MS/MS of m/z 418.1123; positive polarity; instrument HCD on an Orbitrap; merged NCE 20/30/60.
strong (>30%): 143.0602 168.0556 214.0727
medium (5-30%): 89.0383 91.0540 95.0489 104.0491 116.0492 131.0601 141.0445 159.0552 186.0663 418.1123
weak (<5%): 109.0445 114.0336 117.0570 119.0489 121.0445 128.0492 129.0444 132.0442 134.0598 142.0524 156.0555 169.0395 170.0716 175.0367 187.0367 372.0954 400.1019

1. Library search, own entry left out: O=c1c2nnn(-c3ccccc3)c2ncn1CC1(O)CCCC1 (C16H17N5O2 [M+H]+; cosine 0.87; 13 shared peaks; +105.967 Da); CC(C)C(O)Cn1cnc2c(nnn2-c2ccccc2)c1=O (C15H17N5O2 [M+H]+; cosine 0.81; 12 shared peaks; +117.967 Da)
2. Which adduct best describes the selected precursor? [M+H]+
3. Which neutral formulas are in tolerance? C19H14F3N5O3 (+0.4 ppm), C13H24FN3O7S2 (+2.5 ppm), C9H21ClF4N7O3P (-4.3 ppm); 101 CHNOPSFCl formulas within 5 ppm
4. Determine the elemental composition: C19H14F3N5O3
5. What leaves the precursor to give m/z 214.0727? C9H7F3O2
6. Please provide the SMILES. O=c1c2nnn(-c3ccccc3)c2ncn1CC(O)c1ccc(OC(F)(F)F)cc1
